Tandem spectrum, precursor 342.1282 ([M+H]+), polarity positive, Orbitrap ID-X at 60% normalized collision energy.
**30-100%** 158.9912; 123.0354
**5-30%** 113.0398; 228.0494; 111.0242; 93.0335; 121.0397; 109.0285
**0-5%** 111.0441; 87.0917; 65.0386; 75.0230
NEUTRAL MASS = 341.1209
PRECURSOR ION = C15H21FN3O3S+
FRAGMENTS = 228.0494 C10H11FNO2S+; 158.9912 C6H4FO2S+; 93.0335 C6H5O+
FORMULA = C15H20FN3O3S
RDBE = 7
GROUPS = amide; secondary amine; sulfonamide; benzene ring; piperazine; pyrrolidine; aryl fluoride
SMILES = c1cccc(S(=O)(=O)N2CCCC2C(=O)N2CCNCC2)c1F
